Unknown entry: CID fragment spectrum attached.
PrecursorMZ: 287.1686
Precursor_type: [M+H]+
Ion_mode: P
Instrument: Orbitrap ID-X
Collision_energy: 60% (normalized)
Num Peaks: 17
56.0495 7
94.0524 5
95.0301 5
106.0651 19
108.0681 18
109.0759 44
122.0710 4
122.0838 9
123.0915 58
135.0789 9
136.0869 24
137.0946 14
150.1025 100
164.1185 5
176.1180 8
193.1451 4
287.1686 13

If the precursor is [M+H]+, then M = 287.1686 - 1.0073 = 286.1613 Da.
Formula: C13H20F2N4O, +2.8 ppm, RDBE 5 (one of 7 candidates at 5 ppm).
Fragment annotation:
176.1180 C10H14N3+, loss of C3H7F2NO
150.1025 C8H12N3+, loss of C5H9F2NO
137.0946 C7H11N3+, loss of C6H10F2NO
136.0869 C7H10N3+, loss of C6H11F2NO
135.0789 C7H9N3+, loss of C6H12F2NO
109.0759 C6H9N2+, loss of C7H12F2N2O
108.0681 C6H8N2+, loss of C7H13F2N2O
Pieces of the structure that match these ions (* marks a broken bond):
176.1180 *CCN(CC*)c1cc(CC)ncn1
109.0759 *c1cc(CC)ncn1
108.0681 *c1cc(CC)ncn1
Pretty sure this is CCc1cc(N2CCN(CC(F)(F)CO)CC2)ncn1 - formula checks out as C13H20F2N4O.
